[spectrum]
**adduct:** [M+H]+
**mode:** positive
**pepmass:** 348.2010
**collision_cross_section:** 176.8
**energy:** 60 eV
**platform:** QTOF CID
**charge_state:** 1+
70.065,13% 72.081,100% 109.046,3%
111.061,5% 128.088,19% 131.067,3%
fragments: 128.088 C7H11FN+, 111.061 C7H8F+, 72.081 C4H10N+, 70.065 C4H8N+
formula: C15H24F3N5O
rdbe: 5
smiles: CN(C)CCn1ccc(NC(=O)N2CCC(C(F)(F)F)C2(C)C)n1
